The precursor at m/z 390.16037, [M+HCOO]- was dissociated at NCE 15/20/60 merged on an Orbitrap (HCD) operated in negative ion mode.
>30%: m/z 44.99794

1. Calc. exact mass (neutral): 345.1623
2. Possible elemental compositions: C17H23N5OS (-0.5 ppm), C9H25ClFN9S (-1.3 ppm), C14H21F2N5O3 (+2.7 ppm), C14H29F2NO2S2 (+4.0 ppm); 23 CHNOPSFCl formulas within 5 ppm
3. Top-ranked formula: C17H23N5OS
4. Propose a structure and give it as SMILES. O=C(NC1CCCCC1)N1CCN(c2ncnc3sccc23)CC1
5. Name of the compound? N-cyclohexyl-4-{thieno[2,3-d]pyrimidin-4-yl}piperazine-1-carboxamide
